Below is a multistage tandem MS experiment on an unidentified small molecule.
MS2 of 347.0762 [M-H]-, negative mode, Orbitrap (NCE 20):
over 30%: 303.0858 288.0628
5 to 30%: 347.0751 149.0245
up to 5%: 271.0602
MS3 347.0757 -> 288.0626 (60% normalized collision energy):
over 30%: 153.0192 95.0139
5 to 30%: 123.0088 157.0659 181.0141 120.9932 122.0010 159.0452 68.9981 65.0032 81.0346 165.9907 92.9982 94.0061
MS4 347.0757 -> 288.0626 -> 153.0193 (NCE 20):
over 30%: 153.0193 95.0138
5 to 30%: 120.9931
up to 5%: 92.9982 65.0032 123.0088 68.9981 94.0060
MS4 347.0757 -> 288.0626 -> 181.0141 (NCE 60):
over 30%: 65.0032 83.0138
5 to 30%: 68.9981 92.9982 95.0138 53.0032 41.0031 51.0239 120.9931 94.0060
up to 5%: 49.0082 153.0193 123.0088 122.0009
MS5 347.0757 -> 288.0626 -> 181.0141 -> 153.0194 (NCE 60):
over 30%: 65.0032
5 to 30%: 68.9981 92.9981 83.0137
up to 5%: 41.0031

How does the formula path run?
C17H15O8- -(C2H3O2)-> C15H12O6- -(C8H7O2)-> C7H5O4-
C17H15O8- -(C2H3O2)-> C15H12O6- -(C7H7O)-> C8H5O5- -(CO)-> C7H5O4-
{"formula": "C17H16O8", "class": "Diphenylethers", "smiles": "COC(=O)c1cc(OC)cc(O)c1Oc1cc(C)cc(O)c1C(=O)O"}
